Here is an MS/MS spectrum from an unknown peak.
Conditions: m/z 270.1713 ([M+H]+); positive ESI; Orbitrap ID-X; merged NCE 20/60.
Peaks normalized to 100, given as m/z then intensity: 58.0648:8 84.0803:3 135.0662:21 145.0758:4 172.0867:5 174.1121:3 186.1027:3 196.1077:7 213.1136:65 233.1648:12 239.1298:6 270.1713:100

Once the [M+H]+ adduct is accounted for, M = 270.1713 - 1.0073 = 269.1640 Da.
5 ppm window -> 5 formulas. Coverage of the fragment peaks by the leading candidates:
C15H19N5 -0.1 ppm, 84%
C11H24FNO5 +0.6 ppm, 57%
C7H23N7O2S +2.3 ppm, 66%
C12H20FN5O -4.3 ppm, 37%
C14H23NO4 +4.9 ppm, 10%
Formula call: C15H19N5 | -0.1 ppm | RDBE 9
MS2 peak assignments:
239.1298 C14H15N4+, loss of methylamine (CH5N)
213.1136 C12H13N4+, loss of C3H7N
172.0867 C10H10N3+, loss of C5H10N2
135.0662 C6H7N4+, loss of C9H13N
58.0648 C3H8N+, loss of C12H12N4
Proposed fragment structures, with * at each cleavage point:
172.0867 *c1cc(-c2ccccc2)nc(N)n1
Solution: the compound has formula C15H19N5 and SMILES Nc1nc(-c2ccccc2)cc(N2CCN(C)CC2)n1.
